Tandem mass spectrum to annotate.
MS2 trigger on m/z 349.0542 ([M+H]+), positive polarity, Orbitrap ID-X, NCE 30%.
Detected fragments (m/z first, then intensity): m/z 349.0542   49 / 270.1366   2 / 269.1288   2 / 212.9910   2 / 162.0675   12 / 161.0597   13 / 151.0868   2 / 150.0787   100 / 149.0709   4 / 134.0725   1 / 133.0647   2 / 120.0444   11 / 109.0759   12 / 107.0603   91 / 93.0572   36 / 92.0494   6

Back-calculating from [M+H]+, 349.0542 - 1.0073 yields a neutral mass of 348.0469 Da.
Allowing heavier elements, C16H17BrN2O2 fits at -1.2 ppm (RDBE 9).
My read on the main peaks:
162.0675 C10H10O2+, loss of C6H8BrN2
161.0597 C10H9O2+, loss of C6H9BrN2
150.0787 C8H10N2O+, loss of C8H8BrO
149.0709 C8H9N2O+, loss of C8H9BrO
120.0444 C7H6NO+, loss of C9H12BrNO
109.0759 C6H9N2+, loss of C10H9BrO2
107.0603 C6H7N2+, loss of C10H11BrO2
93.0572 C6H7N+, loss of C10H11BrNO2
92.0494 C6H6N+, loss of C10H12BrNO2
Final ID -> Cc1cc(C)c(OCC(=O)NCc2cccnc2)c(Br)c1 | C16H17BrN2O2
